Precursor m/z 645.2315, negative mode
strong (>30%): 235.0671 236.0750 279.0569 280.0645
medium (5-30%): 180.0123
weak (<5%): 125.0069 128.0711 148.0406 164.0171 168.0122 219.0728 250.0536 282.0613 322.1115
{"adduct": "[2M-H]-", "neutral_mass": "323.1191", "formula": "C16H21NO4S", "precursor_ion": "C32H41N2O8S2-", "fragments": "322.1115 C16H20NO4S-; 280.0645 C13H14NO4S-; 236.0750 C12H14NO2S-; 180.0123 C8H6NO2S-; 164.0171 C8H6NOS-", "smiles": "CC(C)S(=O)c1ccc(C(=O)N2CCC(C)(C(=O)O)C2)cc1", "name": "3-methyl-1-[4-(propane-2-sulfinyl)benzoyl]pyrrolidine-3-carboxylic acid", "instrument": "Bruker timsTOF Pro 2", "collision_energy": "60 eV", "ccs": "245.1"}
